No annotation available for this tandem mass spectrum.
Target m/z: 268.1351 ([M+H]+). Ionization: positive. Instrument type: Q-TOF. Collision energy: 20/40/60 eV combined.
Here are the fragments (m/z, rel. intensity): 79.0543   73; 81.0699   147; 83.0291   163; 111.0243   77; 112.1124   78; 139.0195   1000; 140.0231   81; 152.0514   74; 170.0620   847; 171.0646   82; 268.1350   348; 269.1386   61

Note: [M+H]+ assumed; M = 268.1351 - 1.0073 = 267.1278 Da.
Of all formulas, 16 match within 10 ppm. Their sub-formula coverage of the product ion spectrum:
C7H18FN7OS +0.2 ppm, 89%
C14H18FNO3 +2.8 ppm, 92%
C17H17NO2 +7.1 ppm, 86%
The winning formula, C14H18FNO3, shows a +2.8 ppm deviation and RDBE 6.
Identify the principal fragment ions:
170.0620 C8H9FNO2+, loss of C6H10O
152.0514 C8H7FNO+, loss of C6H12O2
139.0195 C7H4FO2+, loss of C7H15NO
112.1124 C7H14N+, loss of C7H5FO3
111.0243 C6H4FO+, loss of C8H15NO2
83.0291 C5H4F+, loss of C9H15NO3
81.0699 C6H9+, loss of C8H10FNO3
The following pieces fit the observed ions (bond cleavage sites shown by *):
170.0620 *N(C)C(=O)c1ccc(O)cc1F
152.0514 *c1ccc(C(=O)N(*)C)c(F)c1
139.0195 *C(=O)c1ccc(O)cc1F
112.1124 *C1CCC(N(*)C)CC1
Confirmed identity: 2-fluoro-4-hydroxy-N-methyl-N-[(1r,4r)-4-hydroxycyclohexyl]benzamide, C14H18FNO3, CN(C(=O)c1ccc(O)cc1F)C1CCC(O)CC1
